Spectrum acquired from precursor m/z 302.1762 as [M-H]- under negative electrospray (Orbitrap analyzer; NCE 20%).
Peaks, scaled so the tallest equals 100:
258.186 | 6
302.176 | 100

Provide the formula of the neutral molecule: C18H25NO3. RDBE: 7. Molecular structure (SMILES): Cc1ccc(NC(=O)C2CCC(C)(C(=O)O)C2(C)C)cc1C.
